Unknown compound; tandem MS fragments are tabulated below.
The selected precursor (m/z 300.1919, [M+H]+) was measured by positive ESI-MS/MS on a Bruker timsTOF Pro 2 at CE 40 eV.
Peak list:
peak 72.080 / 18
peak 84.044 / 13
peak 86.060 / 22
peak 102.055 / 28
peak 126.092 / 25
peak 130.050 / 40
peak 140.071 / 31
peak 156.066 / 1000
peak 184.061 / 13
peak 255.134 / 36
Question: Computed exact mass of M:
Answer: 299.1845
Question: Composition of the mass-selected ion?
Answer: C14H26N3O4+
Question: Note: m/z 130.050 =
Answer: C5H8NO3+
Question: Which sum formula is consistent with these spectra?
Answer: C14H25N3O4
Question: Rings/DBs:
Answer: 4
Question: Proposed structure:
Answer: CC(C)N1CC(C(=O)N(CCN(C)C)CC(=O)O)CC1=O
